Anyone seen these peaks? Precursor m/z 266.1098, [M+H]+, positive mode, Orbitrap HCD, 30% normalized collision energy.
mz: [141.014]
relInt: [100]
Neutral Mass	265.1027
Candidate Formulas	C13H13F2N3O (-0.5 ppm), C8H19N5OS2 (-2.2 ppm), C16H12FN3 (+3.8 ppm), C10H14F3N3O2 (-4.9 ppm); 9 CHNOPSFCl formulas within 5 ppm
Formula	C13H13F2N3O
Precursor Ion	C13H14F2N3O+
Fragments	141.014 C7H3F2O+
Groups	amide; benzene ring; pyrazole; aryl fluoride
Smiles	CCc1[nH]nc(NC(=O)c2c(F)cccc2F)c1C
